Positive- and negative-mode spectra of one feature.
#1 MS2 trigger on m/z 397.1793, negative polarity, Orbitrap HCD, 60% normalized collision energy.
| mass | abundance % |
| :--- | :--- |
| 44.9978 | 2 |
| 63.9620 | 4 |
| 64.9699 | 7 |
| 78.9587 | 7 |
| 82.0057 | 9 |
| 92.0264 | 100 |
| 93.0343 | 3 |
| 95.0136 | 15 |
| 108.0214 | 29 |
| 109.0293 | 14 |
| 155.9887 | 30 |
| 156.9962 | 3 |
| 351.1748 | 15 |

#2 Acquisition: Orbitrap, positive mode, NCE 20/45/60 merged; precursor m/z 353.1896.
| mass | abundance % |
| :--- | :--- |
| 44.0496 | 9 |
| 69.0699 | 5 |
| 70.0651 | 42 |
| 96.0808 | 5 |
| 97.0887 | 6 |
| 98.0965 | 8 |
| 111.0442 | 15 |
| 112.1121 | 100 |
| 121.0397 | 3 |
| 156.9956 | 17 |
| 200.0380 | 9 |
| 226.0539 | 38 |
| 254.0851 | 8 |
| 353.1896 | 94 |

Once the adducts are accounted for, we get 352.1811 from 397.1793 as [M+HCOO]-; 352.1823 from 353.1896 as [M+H]+.
Suggest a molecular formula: C18H28N2O3S
Key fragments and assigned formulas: from the [M+H]+ precursor, 226.0539 C10H12NO3S+; 156.9956 C6H5O3S+; 112.1121 C7H14N+; 70.0651 C4H8N+; 44.0496 C2H6N+
Any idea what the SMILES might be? C(CN1CCC(C)CC1)C1CCCN1S(=O)(=O)c1cccc(O)c1
